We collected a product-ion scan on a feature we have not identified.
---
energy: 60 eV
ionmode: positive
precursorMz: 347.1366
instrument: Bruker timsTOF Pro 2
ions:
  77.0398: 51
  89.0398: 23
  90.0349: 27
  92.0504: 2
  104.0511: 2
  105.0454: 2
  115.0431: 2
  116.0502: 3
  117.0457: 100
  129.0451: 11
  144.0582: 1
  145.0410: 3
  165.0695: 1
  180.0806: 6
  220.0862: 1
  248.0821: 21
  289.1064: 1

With [M+H]+ as the ion type, we get M = 347.1366 - 1.0073 = 346.1293.
Of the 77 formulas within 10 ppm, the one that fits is C17H14N8O (+0.8 ppm, RDBE 15).
Here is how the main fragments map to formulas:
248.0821 C15H10N3O+, loss of C2H5N5
129.0451 C8H5N2+, loss of C9H10N6O
77.0398 C6H5+, loss of C11H10N8O; phenyl
Suggested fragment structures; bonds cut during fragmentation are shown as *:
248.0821 *C(=O)c1nc(-c2ccccc2)n(-c2ccccc2)n1
Final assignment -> 1,5-diphenyl-N-[(1H-1,2,3,4-tetrazol-5-yl)methyl]-1H-1,2,4-triazole-3-carboxamide, C17H14N8O, O=C(NCc1nnn[nH]1)c1nc(-c2ccccc2)n(-c2ccccc2)n1
